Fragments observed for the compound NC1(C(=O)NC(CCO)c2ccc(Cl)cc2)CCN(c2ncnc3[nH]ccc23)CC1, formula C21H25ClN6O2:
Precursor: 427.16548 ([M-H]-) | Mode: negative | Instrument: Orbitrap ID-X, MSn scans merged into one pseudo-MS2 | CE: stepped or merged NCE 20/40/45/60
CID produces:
mz:
41.99814; 50.00342; 64.01910; 89.01440; 91.03005; 106.04100; 116.02531; 118.04096; 133.05178; 143.03617; 145.05176; 214.10938; 216.12470; 259.13007; 427.16456
INTENSITY:
4; 10; 6; 4; 58; 7; 15; 10; 95; 12; 43; 2; 5; 2; 100
assignment:
CNO-; C3N-; C4H2N-; -; -; -; C6H2N3-; C6H4N3-; C6H5N4-; C7H3N4-; C7H5N4-; C11H12N5-; C11H14N5-; C12H15N6O-; C21H24ClN6O2-
